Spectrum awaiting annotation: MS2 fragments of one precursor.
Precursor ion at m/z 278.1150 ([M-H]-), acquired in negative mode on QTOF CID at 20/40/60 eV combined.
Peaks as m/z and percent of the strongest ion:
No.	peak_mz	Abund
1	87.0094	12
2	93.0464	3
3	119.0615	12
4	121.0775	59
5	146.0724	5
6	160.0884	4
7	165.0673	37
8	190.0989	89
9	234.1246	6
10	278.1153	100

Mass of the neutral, [M-H]- basis: 278.1150 + 1.0073 = 279.1223 Da
16 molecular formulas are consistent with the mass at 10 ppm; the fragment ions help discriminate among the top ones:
C13H17N3O4 +1.3 ppm, 97%
C14H13N7 -3.5 ppm, 37%
C11H14FN7O -7.6 ppm, 76%
Best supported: C13H17N3O4, mass error +1.3 ppm, RDBE 7.
Candidate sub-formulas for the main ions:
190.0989 C10H12N3O-, loss of C3H4O3
165.0673 C8H9N2O2-, loss of C5H7NO2
121.0775 C7H9N2-, loss of C6H7NO4
119.0615 C7H7N2-, loss of C6H9NO4
87.0094 C3H3O3-, loss of C10H13N3O
The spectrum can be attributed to 4-(4,5,6,7-tetrahydro-1H-indazole-3-carbonyl)morpholine-2-carboxylic acid, C13H17N3O4, O=C(O)C1CN(C(=O)c2n[nH]c3c2CCCC3)CCO1.
